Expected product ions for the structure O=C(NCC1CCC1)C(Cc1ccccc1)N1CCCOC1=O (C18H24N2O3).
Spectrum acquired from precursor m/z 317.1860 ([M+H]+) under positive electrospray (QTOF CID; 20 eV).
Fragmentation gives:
high, >30%	232.0976 [C13H14NO3+],204.1027 [C12H14NO2+]
mid, 5-30%	160.1127 [C11H14N+]
CCS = 174.7
